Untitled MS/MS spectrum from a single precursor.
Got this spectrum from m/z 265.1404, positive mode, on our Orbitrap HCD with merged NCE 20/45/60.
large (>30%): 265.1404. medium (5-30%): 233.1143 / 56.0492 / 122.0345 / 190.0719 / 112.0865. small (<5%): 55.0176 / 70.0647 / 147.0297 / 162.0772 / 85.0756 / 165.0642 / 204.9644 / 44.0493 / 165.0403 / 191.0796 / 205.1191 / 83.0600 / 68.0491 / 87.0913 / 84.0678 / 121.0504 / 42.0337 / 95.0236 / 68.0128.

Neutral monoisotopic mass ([M+H]+): 265.1404 - 1.0073 = 264.1331 Da
How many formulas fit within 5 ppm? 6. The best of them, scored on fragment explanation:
C11H24N2OS2 +0.4 ppm, 71%
C11H16N6O2 -1.3 ppm, 97%
C13H19F3O2 -2.2 ppm, 22%
C10H20N2O6 +3.7 ppm, 36%
C11H16N6O2 explains m/z 162.0772 as C7H8N5+, a fragment for which C11H24N2OS2 has no subformula.
Fragment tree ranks C11H16N6O2 first (-1.3 ppm, RDBE 7).
Going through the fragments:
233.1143 C10H13N6O+, loss of methanol (CH4O)
190.0719 C8H8N5O+, loss of C3H9NO
147.0297 C6H3N4O+, loss of C5H14N2O
70.0647 C4H8N+, loss of C7H9N5O2
56.0492 C3H6N+, loss of C8H11N5O2
Substructure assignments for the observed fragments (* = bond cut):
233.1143 *Cc1cc(=O)n2[nH]c(N3CCNCC3)nc2n1
147.0297 *Cc1cc(=O)n2[nH]c(*)nc2n1
70.0647 *CCNCC*
Answer: C11H16N6O2, C1CNCCN1c1nc2nc(COC)cc(=O)n2[nH]1
Some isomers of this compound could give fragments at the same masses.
